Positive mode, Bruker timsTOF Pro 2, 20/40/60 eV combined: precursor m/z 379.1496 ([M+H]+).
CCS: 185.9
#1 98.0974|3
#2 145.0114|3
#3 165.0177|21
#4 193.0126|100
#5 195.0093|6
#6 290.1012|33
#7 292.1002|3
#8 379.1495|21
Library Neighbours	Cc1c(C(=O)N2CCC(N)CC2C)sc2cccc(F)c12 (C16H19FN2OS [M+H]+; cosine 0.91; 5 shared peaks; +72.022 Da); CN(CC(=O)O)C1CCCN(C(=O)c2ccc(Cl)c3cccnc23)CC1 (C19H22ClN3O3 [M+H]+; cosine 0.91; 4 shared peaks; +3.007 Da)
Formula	C19H23FN2O3S
Smiles	Cc1c(C(=O)N2CCCC(N(C)CC(=O)O)CC2)sc2cccc(F)c12
